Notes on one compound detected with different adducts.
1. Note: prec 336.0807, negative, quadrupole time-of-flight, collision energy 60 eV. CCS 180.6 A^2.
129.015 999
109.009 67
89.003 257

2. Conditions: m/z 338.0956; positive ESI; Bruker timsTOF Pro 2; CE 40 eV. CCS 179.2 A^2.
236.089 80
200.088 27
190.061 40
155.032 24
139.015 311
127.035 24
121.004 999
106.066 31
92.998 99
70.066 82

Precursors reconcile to 337.0880 from 336.0807 as [M-H]-, 337.0883 from 338.0956 as [M+H]+.
Formula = C15H13F2N3O4
Fragments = from the [M-H]- precursor, 129.015 C6H3F2O-, 109.009 C6H2FO-, 89.003 C6HO-
Smiles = O=C(O)c1cc(C(=O)N2CCC(Oc3cc(F)cc(F)c3)C2)n[nH]1
